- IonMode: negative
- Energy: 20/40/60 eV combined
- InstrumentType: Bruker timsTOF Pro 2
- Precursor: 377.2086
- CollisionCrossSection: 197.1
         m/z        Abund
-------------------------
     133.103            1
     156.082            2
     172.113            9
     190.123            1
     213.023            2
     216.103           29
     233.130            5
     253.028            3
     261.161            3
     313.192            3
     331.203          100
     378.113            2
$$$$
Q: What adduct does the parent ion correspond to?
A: [M+HCOO]-
Q: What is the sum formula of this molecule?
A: C19H28N2O3
Q: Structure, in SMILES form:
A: O=C(CNC(=O)c1ccc(C(C)(C)C)cc1)N1CCCC(O)C1C
